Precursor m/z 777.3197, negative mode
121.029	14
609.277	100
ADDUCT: [M+HCOO]-
FORMULA: C36H44N8O9
FRAGMENTS: 121.029 C7H5O2-
RDBE: 19
CLASS: Organic acids and derivatives > Carboxylic acids and derivatives > Amino acids, peptides, and analogues
NP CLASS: Amino acids and Peptides; Oligopeptides; Cyclic peptides
GROUPS: lactam, phenol, alcohol, benzene ring, indole, pyrrolidine
SMILES: C1(=O)NCC(=O)NC(C(C)C)C(=O)NCC(=O)NC(C(O)c2ccc(O)cc2)C(=O)NCC(=O)NC(Cc2c[nH]c3ccccc23)C(=O)N2CCCC12
INSTRUMENT: Orbitrap ID-X
COLLISION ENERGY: NCE 15
